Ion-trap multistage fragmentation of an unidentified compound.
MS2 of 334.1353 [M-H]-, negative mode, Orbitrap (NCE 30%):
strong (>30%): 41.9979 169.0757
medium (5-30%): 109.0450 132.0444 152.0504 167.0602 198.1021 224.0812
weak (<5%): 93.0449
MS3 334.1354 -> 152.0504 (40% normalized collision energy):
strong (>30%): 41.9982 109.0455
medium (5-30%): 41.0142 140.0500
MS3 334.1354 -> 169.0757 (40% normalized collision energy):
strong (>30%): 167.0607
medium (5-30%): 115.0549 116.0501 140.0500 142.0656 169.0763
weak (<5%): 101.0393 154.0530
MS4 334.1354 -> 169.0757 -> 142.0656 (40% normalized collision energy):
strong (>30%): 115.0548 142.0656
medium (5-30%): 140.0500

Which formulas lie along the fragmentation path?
C20H17FN3O- -(C9H11FN2O)-> C11H6N-
- Chemical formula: C20H18FN3O
- Top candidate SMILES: O=C(Cc1ccccc1F)N1CCc2[nH]cnc2C1c1ccccc1
- Known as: 2-(2-FLUOROPHENYL)-1-{4-PHENYL-1H,4H,5H,6H,7H-IMIDAZO[4,5-C]PYRIDIN-5-YL}ETHAN-1-ONE
